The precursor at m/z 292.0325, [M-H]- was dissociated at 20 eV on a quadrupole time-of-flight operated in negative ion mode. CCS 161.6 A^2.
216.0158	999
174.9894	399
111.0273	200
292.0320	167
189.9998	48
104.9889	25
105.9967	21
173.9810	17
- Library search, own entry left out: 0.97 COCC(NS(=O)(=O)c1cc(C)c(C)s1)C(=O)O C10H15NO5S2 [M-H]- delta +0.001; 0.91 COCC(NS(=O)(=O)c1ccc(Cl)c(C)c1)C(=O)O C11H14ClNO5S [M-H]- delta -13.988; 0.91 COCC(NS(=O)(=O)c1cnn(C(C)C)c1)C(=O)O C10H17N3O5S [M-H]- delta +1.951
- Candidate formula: C10H15NO5S2
- MS2 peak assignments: 216.0158 C8H10NO2S2-; 174.9894 C6H7O2S2-; 111.0273 C6H7S-
- Total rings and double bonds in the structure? 4
- Any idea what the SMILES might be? COCC(NS(=O)(=O)c1sc(C)cc1C)C(=O)O
